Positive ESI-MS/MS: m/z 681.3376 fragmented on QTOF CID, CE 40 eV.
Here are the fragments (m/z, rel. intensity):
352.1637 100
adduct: [2M+Na]+
formula: C18H23N3O3
fragments: 352.1637 C18H23N3NaO3+
